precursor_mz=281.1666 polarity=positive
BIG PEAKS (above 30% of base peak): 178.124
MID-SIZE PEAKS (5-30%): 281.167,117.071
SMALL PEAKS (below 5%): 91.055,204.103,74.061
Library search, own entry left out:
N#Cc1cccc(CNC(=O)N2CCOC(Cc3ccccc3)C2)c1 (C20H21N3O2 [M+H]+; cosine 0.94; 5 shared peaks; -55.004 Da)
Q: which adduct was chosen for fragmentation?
[M+H]+
Give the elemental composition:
C15H21FN2O2
Functional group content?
urea; benzene ring; morpholine
Annotated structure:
O=C(NCCCF)N1CCOC(Cc2ccccc2)C1
Known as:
2-benzyl-N-(3-fluoropropyl)morpholine-4-carboxamide
Instrument:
Bruker timsTOF Pro 2
Energy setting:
20 eV
CCS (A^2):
162.3
